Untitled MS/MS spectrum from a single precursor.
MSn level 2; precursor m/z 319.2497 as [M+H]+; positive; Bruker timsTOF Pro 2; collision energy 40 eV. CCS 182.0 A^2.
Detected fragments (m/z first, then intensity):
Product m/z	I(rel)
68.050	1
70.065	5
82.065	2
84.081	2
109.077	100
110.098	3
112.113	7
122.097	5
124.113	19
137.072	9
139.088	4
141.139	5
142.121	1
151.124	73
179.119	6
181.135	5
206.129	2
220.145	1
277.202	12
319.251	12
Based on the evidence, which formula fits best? C18H30N4O. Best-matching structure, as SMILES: Cc1nn(C(C)C)c(C)c1CC(=O)NCC1CCN(C2CC2)C1.
